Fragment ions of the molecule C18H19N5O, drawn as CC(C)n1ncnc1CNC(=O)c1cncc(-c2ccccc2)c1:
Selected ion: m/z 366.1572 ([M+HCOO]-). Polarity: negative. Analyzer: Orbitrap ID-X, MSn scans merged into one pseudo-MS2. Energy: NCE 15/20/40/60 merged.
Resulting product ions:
320.1516 100
278.1046 37
197.0719 31
83.0613 30
41.9983 22
154.0662 22
98.0360 11
68.0252 8
44.9977 6
110.0724 3
41.0143 2
